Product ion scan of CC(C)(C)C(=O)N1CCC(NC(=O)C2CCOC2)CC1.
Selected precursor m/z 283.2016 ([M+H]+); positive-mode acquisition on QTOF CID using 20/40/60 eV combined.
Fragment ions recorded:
82.065:4[C5H8N+] 84.081:56[C5H10N+] 85.065:3[C5H9O+] 181.134:12[C10H17N2O+] 199.145:56[C10H19N2O2+] 283.202:100[C15H27N2O3+]
